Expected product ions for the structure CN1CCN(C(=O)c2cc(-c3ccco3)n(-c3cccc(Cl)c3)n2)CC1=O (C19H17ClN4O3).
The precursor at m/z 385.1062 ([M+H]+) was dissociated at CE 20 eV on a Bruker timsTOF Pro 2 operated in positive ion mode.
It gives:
mz_array = { 385.1064, 357.1124, 314.0703, 289.0375, 271.0273 };
intensity_array = { 83, 3, 9, 6, 100 };
CCS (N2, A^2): 192.7
